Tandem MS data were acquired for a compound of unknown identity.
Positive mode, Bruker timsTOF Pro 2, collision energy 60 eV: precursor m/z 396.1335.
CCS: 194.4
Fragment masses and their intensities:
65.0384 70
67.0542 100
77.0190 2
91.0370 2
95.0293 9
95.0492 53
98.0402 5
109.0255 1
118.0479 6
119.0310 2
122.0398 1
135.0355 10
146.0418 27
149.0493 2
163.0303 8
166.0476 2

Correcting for [M+H]+, the parent compound comes out at 396.1335 - 1.0073 = 395.1262 Da.
Of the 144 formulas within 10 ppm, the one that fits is C19H17F4N3O2 (+1.4 ppm, RDBE 11).
Main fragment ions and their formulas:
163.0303 C8H4FN2O+, loss of C11H14F3NO
135.0355 C7H4FN2+, loss of C12H14F3NO2
118.0479 C5H6F2N+, loss of C14H12F2N2O2
95.0492 C6H7O+, loss of C13H11F4N3O
95.0293 C6H4F+, loss of C13H14F3N3O2
67.0542 C5H7+, loss of C14H11F4N3O2
65.0384 C5H5+, loss of C14H13F4N3O2
Assign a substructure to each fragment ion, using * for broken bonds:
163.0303 *c1nc(-c2ccc(F)cc2)no1
95.0492 *C(=O)C#CC(C)C
95.0293 *c1ccc(F)cc1
67.0542 *C#CC(C)C
Best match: CC(C)C#CC(=O)N1CCC(c2nc(-c3ccc(F)cc3)no2)(C(F)(F)F)C1 [C19H17F4N3O2]
